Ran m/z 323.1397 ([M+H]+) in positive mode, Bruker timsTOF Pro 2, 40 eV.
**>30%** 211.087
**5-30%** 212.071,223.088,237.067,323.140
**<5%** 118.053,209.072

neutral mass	322.1317
fragments	237.067 C14H9N2O2+, 223.088 C14H11N2O+, 211.087 C13H11N2O+, 209.072 C13H9N2O+
formula	C19H18N2O3
smiles	O=C(Nc1ccc(-c2nc3ccccc3o2)cc1)C1CCCOC1
